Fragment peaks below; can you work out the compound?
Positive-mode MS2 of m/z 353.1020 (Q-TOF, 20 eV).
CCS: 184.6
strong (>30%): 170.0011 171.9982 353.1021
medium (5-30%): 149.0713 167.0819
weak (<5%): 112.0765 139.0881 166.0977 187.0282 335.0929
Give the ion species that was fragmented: [M+H]+. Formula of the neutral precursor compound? C15H17ClN4O4. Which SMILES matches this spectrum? Clc1cc(C(=O)NC2COCC2Oc2cnn(C)c2)cnc1OC.
